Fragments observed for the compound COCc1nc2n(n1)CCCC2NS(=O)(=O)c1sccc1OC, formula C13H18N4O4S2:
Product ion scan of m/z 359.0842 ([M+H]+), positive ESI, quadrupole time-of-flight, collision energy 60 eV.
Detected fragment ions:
68.050   492 C4H6N+ | 69.045   99 | 82.040   294 C3H4N3+ | 83.048   412 | 85.011   351 C4H5S+ | 85.982   129 | 96.056   174 C4H6N3+ | 98.991   95 C4H3OS+ | 101.007   432 C4H5OS+ | 108.056   96 C5H6N3+ | 121.051   144 C5H5N4+ | 122.072   111 C6H8N3+ | 129.001   113 | 134.072   281 C7H8N3+ | 135.080   184 | 136.088   985 C7H10N3+ | 149.083   432 C7H9N4+ | 150.091   999 | 164.028   146 | 213.043   108 C7H9N4O2S+
Ion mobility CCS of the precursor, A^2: 177.4
